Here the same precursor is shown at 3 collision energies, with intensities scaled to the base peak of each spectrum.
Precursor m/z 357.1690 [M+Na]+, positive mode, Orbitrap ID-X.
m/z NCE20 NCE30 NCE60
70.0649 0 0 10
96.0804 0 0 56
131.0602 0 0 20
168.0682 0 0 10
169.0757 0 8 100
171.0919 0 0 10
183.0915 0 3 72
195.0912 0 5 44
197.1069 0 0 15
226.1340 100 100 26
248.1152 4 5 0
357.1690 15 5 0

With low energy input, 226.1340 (C14H16N3+) is the prominent product ion; with high energy input, 169.0757 (C11H9N2+) is.
Question: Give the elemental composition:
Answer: C20H22N4O
Question: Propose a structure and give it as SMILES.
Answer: c1cnc2nc(C3CCN(Cc4cc(C5CC5)on4)CC3)ccc2c1
